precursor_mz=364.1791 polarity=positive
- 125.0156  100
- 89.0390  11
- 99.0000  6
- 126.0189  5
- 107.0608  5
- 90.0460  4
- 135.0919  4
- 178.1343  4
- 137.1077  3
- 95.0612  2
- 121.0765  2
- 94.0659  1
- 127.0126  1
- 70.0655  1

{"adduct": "[M+H]+", "formula": "C19H26ClN3O2", "fragments": "125.0156 C7H6Cl+, 107.0608 C6H7N2+, 89.0390 C7H5+", "diagnostic_ions": "125.0156 = chlorobenzyl", "smiles": "Cn1nccc1C1CCN(CC(O)COCc2ccccc2Cl)CC1", "instrument": "Bruker timsTOF Pro 2", "collision_energy": "60 eV", "ccs": "182.2"}
